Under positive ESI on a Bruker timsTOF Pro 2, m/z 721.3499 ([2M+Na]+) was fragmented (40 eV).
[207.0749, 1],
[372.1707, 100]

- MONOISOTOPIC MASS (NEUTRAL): 349.1802
- State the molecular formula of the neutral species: C18H24FN3O3
